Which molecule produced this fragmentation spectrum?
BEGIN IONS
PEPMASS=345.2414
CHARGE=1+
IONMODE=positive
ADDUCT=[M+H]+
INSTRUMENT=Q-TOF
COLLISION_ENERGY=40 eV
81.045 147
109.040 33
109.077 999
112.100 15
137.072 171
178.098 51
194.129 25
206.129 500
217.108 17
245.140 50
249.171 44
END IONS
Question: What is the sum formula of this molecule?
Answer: C18H28N6O
Question: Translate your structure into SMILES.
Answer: CCn1ccnc1CN1CCCN(C(=O)c2cc(C)nn2CC)CC1
Question: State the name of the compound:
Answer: 1-[(1-ethyl-1H-imidazol-2-yl)methyl]-4-(1-ethyl-3-methyl-1H-pyrazole-5-carbonyl)-1,4-diazepane
